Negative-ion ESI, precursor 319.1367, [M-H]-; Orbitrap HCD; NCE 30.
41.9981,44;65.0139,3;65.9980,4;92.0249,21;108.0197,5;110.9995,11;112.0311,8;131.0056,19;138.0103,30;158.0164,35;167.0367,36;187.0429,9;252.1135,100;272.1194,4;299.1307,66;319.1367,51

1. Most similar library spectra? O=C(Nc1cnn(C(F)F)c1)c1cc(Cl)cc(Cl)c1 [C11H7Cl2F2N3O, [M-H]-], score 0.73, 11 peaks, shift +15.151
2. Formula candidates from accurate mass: C8H22F2N6O3S (-0.7 ppm), C12H25N4O2PS (+1.2 ppm), C16H26F2S2 (-1.3 ppm), C16H18F2N4O (-2.8 ppm), C8H20ClF3N8 (-3.7 ppm); 20 CHNOPSFCl formulas within 5 ppm
3. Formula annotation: C16H18F2N4O
4. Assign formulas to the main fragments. 299.1307 C16H16FN4O-, 252.1135 C15H14N3O-, 138.0103 C5HFN3O-, 112.0311 C4H3FN3-, 108.0197 C4H2N3O-, 92.0249 C4H2N3-, 65.9980 C3NO-, 41.9981 CNO-
5. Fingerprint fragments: 41.9981 = cyanate
6. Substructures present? urea, benzene ring, pyrazole
7. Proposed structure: Cc1ccccc1CC1CN(C(=O)Nc2cnn(C(F)F)c2)C1
